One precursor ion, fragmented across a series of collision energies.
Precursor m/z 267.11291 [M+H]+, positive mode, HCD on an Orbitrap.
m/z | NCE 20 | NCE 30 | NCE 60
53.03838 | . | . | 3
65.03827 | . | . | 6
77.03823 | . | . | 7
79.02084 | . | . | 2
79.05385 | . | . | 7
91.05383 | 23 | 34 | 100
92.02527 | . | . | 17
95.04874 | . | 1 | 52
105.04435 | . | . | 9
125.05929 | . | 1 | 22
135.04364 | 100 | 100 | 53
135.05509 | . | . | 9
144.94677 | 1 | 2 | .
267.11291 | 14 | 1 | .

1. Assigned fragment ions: 95.04874 C6H7O+, 92.02527 C6H4O+, 91.05383 C7H7+
2. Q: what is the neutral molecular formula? C16H14N2O2
3. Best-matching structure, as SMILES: COc1ccc(-c2nc(Cc3ccccc3)no2)cc1
